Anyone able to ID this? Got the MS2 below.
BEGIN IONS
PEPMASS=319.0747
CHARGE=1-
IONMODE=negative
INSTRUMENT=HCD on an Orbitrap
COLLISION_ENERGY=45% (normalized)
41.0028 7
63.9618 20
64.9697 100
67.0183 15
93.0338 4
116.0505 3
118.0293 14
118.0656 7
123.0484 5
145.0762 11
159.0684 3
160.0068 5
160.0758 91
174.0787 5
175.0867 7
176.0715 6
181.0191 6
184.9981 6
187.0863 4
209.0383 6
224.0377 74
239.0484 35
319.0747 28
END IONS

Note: [M-H]- assumed; M = 319.0747 + 1.0073 = 320.0820 Da.
Mass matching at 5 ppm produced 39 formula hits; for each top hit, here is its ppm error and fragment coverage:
C9H17N6O3PS -0.2 ppm, 99%
C10H17ClN6O2S -0.8 ppm, 100%
C15H16N2O4S -3.4 ppm, 100%
C7H18ClFN6O3S -4.3 ppm, 94%
Rather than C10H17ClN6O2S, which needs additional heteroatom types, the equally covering C15H16N2O4S is selected (-3.4 ppm, RDBE 9).
The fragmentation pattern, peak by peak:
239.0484 C10H11N2O3S-, loss of C5H4O
224.0377 C10H10NO3S-, loss of C5H5NO
160.0758 C10H10NO-, loss of C5H5NO3S
118.0656 C8H8N-, loss of C7H7NO4S
67.0183 C4H3O-, loss of C11H12N2O3S
64.9697 HO2S-, loss of C15H14N2O2
63.9618 O2S-, loss of C15H15N2O2
Cleavage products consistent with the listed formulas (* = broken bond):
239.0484 *NS(=O)(=O)c1ccc2c(c1)CCN2C(C)=O
224.0377 *S(=O)(=O)c1ccc2c(c1)CCN2C(C)=O
160.0758 *c1ccc2c(c1)CCN2C(C)=O
118.0656 *c1ccc2c(c1)CCN2*
Annotation: CC(=O)N1CCc2cc(S(=O)(=O)NCc3ccco3)ccc21, C15H16N2O4S
